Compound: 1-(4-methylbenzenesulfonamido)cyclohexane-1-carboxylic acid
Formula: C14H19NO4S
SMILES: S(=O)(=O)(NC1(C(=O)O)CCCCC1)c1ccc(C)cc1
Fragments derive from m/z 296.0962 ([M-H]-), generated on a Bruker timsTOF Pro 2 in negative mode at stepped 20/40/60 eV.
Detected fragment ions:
296.0965 397 C14H18NO4S-
170.0284 897 C7H8NO2S-
155.0173 999 C7H7O2S-
107.0503 31 C7H7O-
106.0664 186 C7H8N-
91.0552 112 C7H7-
79.9815 37 H2NO2S-
78.9734 37 HNO2S-
63.9626 59 O2S-
